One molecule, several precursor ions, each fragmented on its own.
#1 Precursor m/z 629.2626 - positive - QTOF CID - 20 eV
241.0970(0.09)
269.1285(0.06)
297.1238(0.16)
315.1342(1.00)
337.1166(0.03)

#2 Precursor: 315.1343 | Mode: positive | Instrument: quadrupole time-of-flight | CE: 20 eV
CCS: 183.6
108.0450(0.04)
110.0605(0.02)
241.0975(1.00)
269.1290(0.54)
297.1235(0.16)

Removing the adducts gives 314.1277 from 629.2626 as [2M+H]+; 314.1270 from 315.1343 as [M+H]+.
Question: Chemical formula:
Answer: C17H18N2O4
Question: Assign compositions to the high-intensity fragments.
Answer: from the [M+H]+ precursor, 297.1235 C17H17N2O3+; 269.1290 C16H17N2O2+; 241.0975 C14H13N2O2+; 108.0450 C6H6NO+
Question: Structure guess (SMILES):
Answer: CC(Cc1ccc(NC(=O)c2cc(C3CC3)no2)cc1)C(=O)O
